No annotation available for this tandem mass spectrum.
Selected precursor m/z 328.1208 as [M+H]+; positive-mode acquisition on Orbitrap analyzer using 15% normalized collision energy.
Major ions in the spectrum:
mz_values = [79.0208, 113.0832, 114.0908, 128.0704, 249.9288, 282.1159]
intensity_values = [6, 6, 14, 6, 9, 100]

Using [M+H]+, the arithmetic 328.1208 - 1.0073 gives 327.1135 Da for M.
Candidates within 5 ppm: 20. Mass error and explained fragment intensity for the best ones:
C17H18N3O2P -0.4 ppm, 90%
C13H23F2NO2S2 -0.9 ppm, 94%
C10H22ClN5O3S +1.0 ppm, 94%
C15H21NO5S -1.6 ppm, 94%
Fragment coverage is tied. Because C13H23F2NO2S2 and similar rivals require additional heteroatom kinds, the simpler C15H21NO5S is chosen (-1.6 ppm; RDBE 6).
Here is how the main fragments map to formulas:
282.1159 C14H20NO3S+, loss of formic acid (or H2O + CO) (CH2O2)
128.0704 C6H10NO2+, loss of C9H12O3S
114.0908 C6H12NO+, loss of C9H10O4S
113.0832 C6H11NO+, loss of C9H11O4S
Substructures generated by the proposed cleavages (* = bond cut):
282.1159 *C(CC1CCOC1)NS(=O)(=O)c1ccccc1CC
114.0908 *NC(*)CC1CCOC1
113.0832 *NC(*)CC1CCOC1
The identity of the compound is CCc1ccccc1S(=O)(=O)NC(CC1CCOC1)C(=O)O, formula C15H21NO5S.
